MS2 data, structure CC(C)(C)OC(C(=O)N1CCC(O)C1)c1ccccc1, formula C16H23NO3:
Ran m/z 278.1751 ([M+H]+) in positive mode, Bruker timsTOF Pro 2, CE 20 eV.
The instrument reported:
peak_mz  Relative  ion
176.108  100  C11H14NO+
204.103  31  C12H14NO2+
222.113  22  C12H16NO3+
Collision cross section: 269.1
